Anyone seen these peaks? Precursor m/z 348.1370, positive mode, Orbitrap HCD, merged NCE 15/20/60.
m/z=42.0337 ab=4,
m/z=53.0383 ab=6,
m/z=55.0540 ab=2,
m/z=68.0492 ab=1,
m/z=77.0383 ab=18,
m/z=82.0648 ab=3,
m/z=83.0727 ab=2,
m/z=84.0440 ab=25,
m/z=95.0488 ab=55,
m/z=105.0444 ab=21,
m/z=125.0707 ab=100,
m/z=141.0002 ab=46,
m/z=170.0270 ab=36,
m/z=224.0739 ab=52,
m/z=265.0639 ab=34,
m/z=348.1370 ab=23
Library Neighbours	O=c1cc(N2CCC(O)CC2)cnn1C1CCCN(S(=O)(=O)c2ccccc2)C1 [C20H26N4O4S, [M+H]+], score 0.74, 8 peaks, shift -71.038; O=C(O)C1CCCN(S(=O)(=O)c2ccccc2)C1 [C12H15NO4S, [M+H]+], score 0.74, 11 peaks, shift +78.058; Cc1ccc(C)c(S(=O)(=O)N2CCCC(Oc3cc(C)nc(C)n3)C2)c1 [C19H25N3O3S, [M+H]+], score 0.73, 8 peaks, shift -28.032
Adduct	[M+H]+
Formula	C17H21N3O3S
Precursor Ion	C17H22N3O3S+
Fragments	224.0739 C11H14NO2S+; 170.0270 C7H8NO2S+; 141.0002 C6H5O2S+; 125.0707 C6H9N2O+; 105.0444 C6H5N2+; 77.0383 C6H5+; 53.0383 C4H5+; 42.0337 C2H4N+
Diagnostic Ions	77.0383 = phenyl
Smiles	Cc1cc(OC2CCN(S(=O)(=O)c3ccccc3)CC2)nc(C)n1
